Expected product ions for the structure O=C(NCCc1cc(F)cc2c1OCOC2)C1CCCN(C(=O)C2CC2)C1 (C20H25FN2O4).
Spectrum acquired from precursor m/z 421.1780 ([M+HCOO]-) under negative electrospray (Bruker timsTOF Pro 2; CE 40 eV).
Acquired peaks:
- high: 137.0407, 167.0514, 195.1139, 375.1731
- mid: 346.1710
- low: 325.1486
CCS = 192.5
